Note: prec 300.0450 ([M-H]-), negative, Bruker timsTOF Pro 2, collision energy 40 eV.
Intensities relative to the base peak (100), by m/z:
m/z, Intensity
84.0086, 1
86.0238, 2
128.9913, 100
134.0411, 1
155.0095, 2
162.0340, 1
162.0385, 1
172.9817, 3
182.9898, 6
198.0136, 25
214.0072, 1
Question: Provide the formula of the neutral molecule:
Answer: C13H13ClFNO4
Question: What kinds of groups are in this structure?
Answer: carboxylic acid; amide; benzene ring; morpholine; aryl fluoride; aryl chloride
Question: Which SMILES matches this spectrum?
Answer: O=C(O)CC1COCCN1C(=O)c1ccc(F)c(Cl)c1
